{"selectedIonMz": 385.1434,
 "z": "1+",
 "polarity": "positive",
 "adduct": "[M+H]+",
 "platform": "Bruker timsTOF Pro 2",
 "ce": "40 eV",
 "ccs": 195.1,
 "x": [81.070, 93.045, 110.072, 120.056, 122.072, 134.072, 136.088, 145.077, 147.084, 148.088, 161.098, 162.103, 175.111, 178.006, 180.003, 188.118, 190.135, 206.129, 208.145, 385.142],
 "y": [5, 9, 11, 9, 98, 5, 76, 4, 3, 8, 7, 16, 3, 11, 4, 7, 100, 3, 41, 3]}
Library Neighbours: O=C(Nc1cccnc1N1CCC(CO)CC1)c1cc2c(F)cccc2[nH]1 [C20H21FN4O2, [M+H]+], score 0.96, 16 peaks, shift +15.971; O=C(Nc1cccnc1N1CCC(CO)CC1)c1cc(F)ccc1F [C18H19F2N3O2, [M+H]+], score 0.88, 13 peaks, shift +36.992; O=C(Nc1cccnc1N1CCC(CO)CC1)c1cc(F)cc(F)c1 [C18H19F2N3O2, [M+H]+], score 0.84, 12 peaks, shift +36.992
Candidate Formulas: C20H21ClN4O2 (+2.1 ppm), C23H25FS2 (-5.3 ppm), C22H24O4S (-8.9 ppm); 127 CHNOPSFCl formulas within 10 ppm
Formula: C20H21ClN4O2
Fragments: 190.135 C11H16N3+; 136.088 C7H10N3+; 122.072 C6H8N3+
Smiles: O=C(Nc1cccnc1N1CCC(CO)CC1)c1cc2ccc(Cl)cc2[nH]1
